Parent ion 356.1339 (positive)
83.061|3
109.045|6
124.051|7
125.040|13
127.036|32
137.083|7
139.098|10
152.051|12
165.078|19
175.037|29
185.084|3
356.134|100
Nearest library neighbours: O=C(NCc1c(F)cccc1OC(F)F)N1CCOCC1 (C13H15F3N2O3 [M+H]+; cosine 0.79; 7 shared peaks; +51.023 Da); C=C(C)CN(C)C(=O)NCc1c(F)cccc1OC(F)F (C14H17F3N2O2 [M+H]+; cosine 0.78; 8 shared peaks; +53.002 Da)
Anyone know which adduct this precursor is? [M+H]+
Determine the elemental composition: C15H16F3N5O2
What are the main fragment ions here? 175.037 C8H6F3O+, 127.036 C7H5F2+, 125.040 C7H6FO+, 109.045 C7H6F+, 83.061 C4H7N2+
Diagnostic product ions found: 109.045 = fluorobenzyl
Report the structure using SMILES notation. C(=O)(NCc1c(F)cccc1OC(F)F)N1CCn2nc(C)nc2C1
Instrument: Bruker timsTOF Pro 2
Energy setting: 20/40/60 eV combined
CCS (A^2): 176.3
